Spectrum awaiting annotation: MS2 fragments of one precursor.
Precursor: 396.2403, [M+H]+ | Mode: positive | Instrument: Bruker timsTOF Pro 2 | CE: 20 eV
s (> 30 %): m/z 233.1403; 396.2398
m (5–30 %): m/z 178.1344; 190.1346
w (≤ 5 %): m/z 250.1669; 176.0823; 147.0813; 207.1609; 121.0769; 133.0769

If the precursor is [M+H]+, then M = 396.2403 - 1.0073 = 395.2330 Da.
37 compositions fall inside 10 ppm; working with C22H29N5O2 (+2.3 ppm; RDBE 11).
What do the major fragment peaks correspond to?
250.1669 C12H20N5O+, loss of C10H10O
233.1403 C12H17N4O+, loss of C10H13NO
190.1346 C11H16N3+, loss of C11H14N2O2
178.1344 C10H16N3+, loss of C12H14N2O2
Solution: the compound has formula C22H29N5O2 and SMILES COc1cccc2c1CCC2NC(=O)NCc1cccnc1N1CCN(C)CC1.
